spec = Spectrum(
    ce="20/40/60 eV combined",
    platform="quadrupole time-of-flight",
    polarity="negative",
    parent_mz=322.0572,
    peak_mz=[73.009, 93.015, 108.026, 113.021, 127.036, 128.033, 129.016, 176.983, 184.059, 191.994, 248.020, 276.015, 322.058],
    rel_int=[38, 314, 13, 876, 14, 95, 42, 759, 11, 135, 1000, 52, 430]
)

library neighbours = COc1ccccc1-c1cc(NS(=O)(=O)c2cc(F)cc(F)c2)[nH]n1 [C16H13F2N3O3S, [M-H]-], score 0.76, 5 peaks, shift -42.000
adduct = [M-H]-
neutral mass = 323.0639
formula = C12H15F2NO5S
fragments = 276.015 C10H8F2NO4S-; 248.020 C9H8F2NO3S-; 113.021 C6H3F2-
name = ethyl 3-(3,5-difluorobenzenesulfonamido)-2-hydroxy-2-methylpropanoate
smiles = CCOC(=O)C(C)(O)CNS(=O)(=O)c1cc(F)cc(F)c1
